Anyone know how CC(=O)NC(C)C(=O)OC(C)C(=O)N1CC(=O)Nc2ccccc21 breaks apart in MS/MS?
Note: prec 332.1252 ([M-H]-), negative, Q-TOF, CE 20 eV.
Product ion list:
88.041 18 C3H6NO2-
112.040 15 C5H6NO2-
117.044 4 C7H5N2-
130.051 60 C5H8NO3-
133.041 26 C7H5N2O-
142.050 4 C6H8NO3-
145.041 6 C8H5N2O-
147.056 100 C8H7N2O-
156.066 23 C7H10NO3-
184.061 3 C8H10NO4-
201.067 30 C11H9N2O2-
219.078 83 C11H11N2O3-
242.093 6 C13H12N3O2-
260.104 10 C13H14N3O3-
332.125 23 C16H18N3O5-
Collision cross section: 173.1
